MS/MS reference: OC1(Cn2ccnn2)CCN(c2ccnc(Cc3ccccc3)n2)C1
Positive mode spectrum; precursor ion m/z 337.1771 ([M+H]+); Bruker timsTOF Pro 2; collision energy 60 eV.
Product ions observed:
81.045 (6, C4H5N2+), 82.066 (6, C5H8N+), 91.055 (36, C7H7+), 95.061 (5, C5H7N2+), 106.066 (4), 108.081 (8), 118.066 (6), 135.092 (15), 169.077 (59, C11H9N2+), 171.092 (8, C11H11N2+), 184.091 (7), 185.106 (8), 186.104 (5, C11H12N3+), 198.103 (33, C12H12N3+), 210.103 (8, C13H12N3+), 212.119 (14, C13H14N3+), 224.119 (7, C14H14N3+), 226.134 (4, C14H16N3+), 250.134 (6, C16H16N3+), 252.150 (100, C16H18N3+)
CCS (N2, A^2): 184.6
